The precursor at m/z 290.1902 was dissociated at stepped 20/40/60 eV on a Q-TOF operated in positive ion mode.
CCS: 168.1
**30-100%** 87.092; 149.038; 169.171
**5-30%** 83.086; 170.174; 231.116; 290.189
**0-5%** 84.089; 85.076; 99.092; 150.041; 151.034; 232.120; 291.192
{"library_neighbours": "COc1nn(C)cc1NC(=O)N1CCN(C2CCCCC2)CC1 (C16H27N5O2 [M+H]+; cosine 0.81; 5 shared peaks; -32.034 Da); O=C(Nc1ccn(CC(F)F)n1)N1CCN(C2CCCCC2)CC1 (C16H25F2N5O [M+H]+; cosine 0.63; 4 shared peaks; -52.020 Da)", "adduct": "[M+H]+", "formula": "C13H27N3O2S", "fragments": "169.171 C10H21N2+, 87.092 C4H11N2+, 83.086 C6H11+", "smiles": "CCC1CC1CN1CCN(S(=O)(=O)NC(C)C)CC1"}
